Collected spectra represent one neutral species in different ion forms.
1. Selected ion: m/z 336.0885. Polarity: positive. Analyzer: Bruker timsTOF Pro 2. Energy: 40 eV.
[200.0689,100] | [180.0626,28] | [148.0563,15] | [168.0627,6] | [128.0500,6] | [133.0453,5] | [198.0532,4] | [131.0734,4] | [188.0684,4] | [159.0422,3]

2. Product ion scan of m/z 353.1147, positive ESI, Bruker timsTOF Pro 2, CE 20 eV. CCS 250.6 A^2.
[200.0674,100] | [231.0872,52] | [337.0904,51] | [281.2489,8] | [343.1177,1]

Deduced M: 335.0812 from 336.0885 as [M+H]+, 335.0809 from 353.1147 as [M+NH4]+.
Q: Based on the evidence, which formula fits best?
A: C14H16F3NO3S
Q: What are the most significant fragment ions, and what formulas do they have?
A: from the [M+NH4]+ precursor, 200.0674 C10H9F3N+
Q: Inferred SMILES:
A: O=S(=O)(C1CC1)N1CCOC(c2ccccc2C(F)(F)F)C1
